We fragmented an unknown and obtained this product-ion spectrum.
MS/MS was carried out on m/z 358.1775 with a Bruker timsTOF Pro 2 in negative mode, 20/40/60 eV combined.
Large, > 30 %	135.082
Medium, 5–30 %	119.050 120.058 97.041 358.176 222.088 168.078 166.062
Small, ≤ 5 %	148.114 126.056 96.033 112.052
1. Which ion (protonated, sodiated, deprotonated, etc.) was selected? [M-H]-
2. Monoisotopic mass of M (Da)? 359.1845
3. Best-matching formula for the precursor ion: C19H24N3O4-
4. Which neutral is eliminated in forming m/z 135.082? C10H13N3O3
5. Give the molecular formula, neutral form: C19H25N3O4
6. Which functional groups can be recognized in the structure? amide; benzene ring
7. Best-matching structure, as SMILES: Cc1cc(NC(=O)CN(C)C(=O)C(C)Oc2cccc(C(C)C)c2)no1
